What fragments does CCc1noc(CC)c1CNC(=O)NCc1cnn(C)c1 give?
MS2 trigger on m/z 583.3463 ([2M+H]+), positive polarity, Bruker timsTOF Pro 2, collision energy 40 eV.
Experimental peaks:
mz,intensity,formula
83.0599,5,C4H7N2+
95.0617,6,C5H7N2+
126.0916,14,C7H12NO+
138.0647,5,C6H8N3O+
138.0937,2,
139.0617,2,C5H7N4O+
167.0933,7,C7H11N4O+
168.0899,3,
181.0997,4,
210.1248,4,C10H16N3O2+
292.1764,100,C14H22N5O2+
